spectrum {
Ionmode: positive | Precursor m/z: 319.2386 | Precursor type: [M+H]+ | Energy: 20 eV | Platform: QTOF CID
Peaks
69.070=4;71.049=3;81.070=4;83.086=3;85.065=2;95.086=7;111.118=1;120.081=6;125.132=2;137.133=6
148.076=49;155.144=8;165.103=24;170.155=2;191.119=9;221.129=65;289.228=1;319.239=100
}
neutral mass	318.2307
precursor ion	C19H31N2O2+
formula	C19H30N2O2
groups	amide; secondary amine; benzene ring
smiles	CCC(CC)C1CC(NCc2ccc(C(=O)NC)cc2)CCO1
